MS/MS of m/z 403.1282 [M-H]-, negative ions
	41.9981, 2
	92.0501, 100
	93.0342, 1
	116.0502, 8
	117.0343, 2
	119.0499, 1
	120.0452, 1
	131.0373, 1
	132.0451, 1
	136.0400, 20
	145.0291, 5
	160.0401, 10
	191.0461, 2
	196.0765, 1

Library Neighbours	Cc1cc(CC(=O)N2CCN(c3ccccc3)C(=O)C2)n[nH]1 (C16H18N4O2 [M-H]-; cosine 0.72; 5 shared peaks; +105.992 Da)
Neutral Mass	404.1372
Candidate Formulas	C19H24F3O4P (-2.4 ppm), C11H26ClFN8OS2 (+2.8 ppm), C18H23ClF6O (+3.3 ppm), C13H18F2N8O5 (-3.3 ppm), C23H20N2O5 (-4.3 ppm); 81 CHNOPSFCl formulas within 5 ppm
Formula	C23H20N2O5
Fragments	160.0401 C9H6NO2-, 136.0400 C7H6NO2-, 92.0501 C6H6N-
Groups	carboxylic acid, amide, phenol, benzene ring
Smiles	O=C(O)c1ccc(NC(=O)C(Cc2ccc(O)cc2)NC(=O)c2ccccc2)cc1
Name	bentiromide
Instrument	Orbitrap ID-X
Collision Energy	NCE 60
